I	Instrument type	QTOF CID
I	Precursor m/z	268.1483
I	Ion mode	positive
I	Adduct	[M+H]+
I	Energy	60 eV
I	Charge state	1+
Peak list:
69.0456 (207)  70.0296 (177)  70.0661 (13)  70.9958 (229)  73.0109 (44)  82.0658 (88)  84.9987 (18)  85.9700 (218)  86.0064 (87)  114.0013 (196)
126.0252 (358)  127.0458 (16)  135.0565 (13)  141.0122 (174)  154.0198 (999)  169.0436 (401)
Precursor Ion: C13H22N3OS+
Fragments: 169.0436 C7H9N2OS+, 154.0198 C6H6N2OS+, 126.0252 C5H6N2S+, 70.0296 C3H4NO+, 69.0456 C3H5N2+
Formula: C13H21N3OS
Groups: urea, thiazole
Smiles: C=C(C)CN(CC)C(=O)Nc1sc(CC)nc1C
